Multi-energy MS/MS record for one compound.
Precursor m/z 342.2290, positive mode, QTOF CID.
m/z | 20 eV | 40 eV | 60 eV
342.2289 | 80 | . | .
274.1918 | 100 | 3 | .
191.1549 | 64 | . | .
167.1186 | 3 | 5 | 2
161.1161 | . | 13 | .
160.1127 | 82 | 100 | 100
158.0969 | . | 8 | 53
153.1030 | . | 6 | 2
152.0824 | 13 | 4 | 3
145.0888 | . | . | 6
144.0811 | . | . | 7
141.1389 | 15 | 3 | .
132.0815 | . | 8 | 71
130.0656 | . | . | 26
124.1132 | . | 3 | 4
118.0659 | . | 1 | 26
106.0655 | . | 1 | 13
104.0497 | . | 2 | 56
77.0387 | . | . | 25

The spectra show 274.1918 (C16H24N3O+) as the strongest signal at low energy, with 160.1127 (C11H14N+) taking its place at high energy.
Adduct: [M+H]+
Fragments: 274.1918 C16H24N3O+, 191.1549 C12H19N2+, 160.1127 C11H14N+, 158.0969 C11H12N+, 152.0824 C7H10N3O+, 141.1389 C8H17N2+, 132.0815 C9H10N+, 130.0656 C9H8N+
Formula: C19H27N5O
Smiles: CN(C(=O)NCCCn1ccnc1)C1CCCN(c2ccccc2)C1
